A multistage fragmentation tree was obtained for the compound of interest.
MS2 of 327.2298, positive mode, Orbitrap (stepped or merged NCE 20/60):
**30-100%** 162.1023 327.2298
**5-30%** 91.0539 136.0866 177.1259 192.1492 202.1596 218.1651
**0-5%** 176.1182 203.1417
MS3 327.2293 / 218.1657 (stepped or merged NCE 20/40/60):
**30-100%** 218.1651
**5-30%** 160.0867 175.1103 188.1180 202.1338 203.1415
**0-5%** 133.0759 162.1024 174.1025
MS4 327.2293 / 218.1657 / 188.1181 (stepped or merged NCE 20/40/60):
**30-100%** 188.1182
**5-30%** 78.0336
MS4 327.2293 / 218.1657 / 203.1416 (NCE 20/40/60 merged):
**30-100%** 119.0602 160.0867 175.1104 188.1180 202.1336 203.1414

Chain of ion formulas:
C18H27N6+, minus C5H7N3 gives C13H20N3+, minus C2H6 gives C11H14N3+
C18H27N6+, minus C5H7N3 gives C13H20N3+, minus CH3 gives C12H17N3+
ADDUCT: [M+H]+
FORMULA: C18H26N6
SMILES: Cc1nc(N2CCN(c3ncncc3C)CC2)cc(C(C)(C)C)n1
